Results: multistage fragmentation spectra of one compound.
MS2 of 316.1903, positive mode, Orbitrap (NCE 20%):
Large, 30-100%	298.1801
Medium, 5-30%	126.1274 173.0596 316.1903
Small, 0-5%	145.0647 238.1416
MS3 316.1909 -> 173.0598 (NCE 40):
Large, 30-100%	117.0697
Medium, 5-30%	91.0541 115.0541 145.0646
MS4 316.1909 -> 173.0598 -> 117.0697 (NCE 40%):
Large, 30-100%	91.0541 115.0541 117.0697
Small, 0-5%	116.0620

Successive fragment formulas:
C19H26NO3+ -(C8H17NO)-> C11H9O2+ -(C2O2)-> C9H9+
adduct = [M+H]+
formula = C19H25NO3
smiles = c1ccc(CC(CC(=O)N2CC3CCCCC3C2)C(=O)O)cc1
name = Mitiglinide
